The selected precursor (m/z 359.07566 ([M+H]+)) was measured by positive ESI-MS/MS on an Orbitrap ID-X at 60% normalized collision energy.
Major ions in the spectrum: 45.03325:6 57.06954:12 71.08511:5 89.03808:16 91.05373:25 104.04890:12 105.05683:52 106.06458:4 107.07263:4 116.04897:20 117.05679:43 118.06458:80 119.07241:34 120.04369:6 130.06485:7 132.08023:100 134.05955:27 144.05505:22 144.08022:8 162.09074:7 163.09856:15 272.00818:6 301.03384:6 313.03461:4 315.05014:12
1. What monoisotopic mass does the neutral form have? 358.0696
2. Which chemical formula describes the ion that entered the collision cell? C16H15ClF3N2O2+
3. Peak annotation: 132.08023 C9H10N+, 119.07241 C8H9N+, 118.06458 C8H8N+, 117.05679 C8H7N+, 105.05683 C7H7N+
4. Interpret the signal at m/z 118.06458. C8H8N+
5. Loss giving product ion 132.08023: C7H5ClF3NO2
6. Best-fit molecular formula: C16H14ClF3N2O2
7. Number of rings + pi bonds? 9
8. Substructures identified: aniline nitrogen, benzene ring, pyridine, morpholine, trifluoromethyl, aryl chloride
9. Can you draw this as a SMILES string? FC(F)(F)c1cnc(Oc2ccc(N3CCOCC3)cc2)c(Cl)c1
